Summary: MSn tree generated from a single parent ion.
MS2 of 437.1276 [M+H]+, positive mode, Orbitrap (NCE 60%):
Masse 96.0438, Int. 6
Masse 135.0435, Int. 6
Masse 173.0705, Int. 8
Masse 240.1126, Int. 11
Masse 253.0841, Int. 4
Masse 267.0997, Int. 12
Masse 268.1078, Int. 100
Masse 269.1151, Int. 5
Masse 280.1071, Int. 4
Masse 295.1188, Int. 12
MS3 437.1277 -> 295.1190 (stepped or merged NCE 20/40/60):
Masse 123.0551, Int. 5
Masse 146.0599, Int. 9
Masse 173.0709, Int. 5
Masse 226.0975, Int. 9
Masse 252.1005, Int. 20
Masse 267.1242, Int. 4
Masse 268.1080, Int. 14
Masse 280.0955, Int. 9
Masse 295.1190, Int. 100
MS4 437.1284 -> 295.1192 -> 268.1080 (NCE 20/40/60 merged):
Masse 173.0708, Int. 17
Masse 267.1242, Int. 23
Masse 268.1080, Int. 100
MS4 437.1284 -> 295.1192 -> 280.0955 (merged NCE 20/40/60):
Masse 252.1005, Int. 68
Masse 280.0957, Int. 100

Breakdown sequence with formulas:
C22H21N4O4S+ -(C6H6O2S)-> C16H15N4O2+ -(CHN)-> C15H14N3O2+
C22H21N4O4S+ -(C6H6O2S)-> C16H15N4O2+ -(CH3)-> C15H12N4O2+
FORMULA	C22H20N4O4S
SMILES	COc1ccc(-c2cc3nc4c(c(=O)n3[nH]2)CN(S(=O)(=O)c2ccccc2)CC4)cc1
